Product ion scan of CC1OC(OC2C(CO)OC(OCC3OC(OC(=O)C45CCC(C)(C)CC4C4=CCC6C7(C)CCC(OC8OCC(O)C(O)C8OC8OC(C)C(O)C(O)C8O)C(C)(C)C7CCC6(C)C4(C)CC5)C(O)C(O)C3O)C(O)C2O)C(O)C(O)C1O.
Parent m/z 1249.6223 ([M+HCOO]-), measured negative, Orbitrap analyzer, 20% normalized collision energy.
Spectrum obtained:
<pre>
469.1552: 100 "C18H29O14-"
367.1230: 16 "C14H23O11-"
323.0974: 14 "C12H19O10-"
247.0812: 33 "C10H15O7-"
163.0603: 28 "C6H11O5-"
161.0445: 63 "C6H9O5-"
143.0345: 11 "C6H7O4-"
125.0236: 17 "C6H5O3-"
101.0237: 33 "C4H5O3-"
</pre>
